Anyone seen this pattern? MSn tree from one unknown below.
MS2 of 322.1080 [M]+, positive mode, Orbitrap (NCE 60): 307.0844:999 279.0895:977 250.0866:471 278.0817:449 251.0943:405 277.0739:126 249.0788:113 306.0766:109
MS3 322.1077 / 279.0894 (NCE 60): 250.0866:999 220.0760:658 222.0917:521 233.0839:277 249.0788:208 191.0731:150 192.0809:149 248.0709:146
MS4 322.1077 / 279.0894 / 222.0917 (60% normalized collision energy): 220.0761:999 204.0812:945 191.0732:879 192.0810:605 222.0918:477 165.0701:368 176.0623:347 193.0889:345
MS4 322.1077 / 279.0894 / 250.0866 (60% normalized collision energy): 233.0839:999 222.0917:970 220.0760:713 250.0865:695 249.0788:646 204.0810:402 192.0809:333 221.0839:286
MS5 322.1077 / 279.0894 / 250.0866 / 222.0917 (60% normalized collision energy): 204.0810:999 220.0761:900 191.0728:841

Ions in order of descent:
C19H16NO4+, minus C2H3O gives C17H13NO3+, minus C2HO2 gives C15H12NO+
C19H16NO4+, minus C2H3O gives C17H13NO3+, minus CHO gives C16H12NO2+, minus CO gives C15H12NO+
1. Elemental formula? C19H16NO4+
2. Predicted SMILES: COc1cc2c(cc1O)CC[n+]1cc3c4c(ccc3cc1-2)OCO4
3. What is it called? Groenlandicine
4. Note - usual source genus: Coptis
